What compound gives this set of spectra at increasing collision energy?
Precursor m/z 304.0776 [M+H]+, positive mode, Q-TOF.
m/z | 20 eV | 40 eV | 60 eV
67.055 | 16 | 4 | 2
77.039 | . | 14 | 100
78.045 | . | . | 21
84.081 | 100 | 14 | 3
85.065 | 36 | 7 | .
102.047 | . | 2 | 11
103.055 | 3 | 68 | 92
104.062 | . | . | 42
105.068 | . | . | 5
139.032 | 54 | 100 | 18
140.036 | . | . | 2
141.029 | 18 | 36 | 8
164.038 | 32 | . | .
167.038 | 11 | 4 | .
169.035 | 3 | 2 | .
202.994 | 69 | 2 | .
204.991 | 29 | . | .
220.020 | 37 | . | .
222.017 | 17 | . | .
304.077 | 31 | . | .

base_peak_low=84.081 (C5H10N+); base_peak_high=77.039 (C6H5+)
- Top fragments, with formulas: 220.020 C8H11ClNO2S+; 202.994 C8H8ClO2S+; 164.038 C5H10NO3S+; 139.032 C8H8Cl+; 104.062 C8H8+; 103.055 C8H7+; 102.047 C8H6+; 85.065 C5H9O+
- Elemental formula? C13H18ClNO3S
- Molecular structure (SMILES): Cc1cc(S(=O)(=O)NCC2CCCO2)c(C)cc1Cl
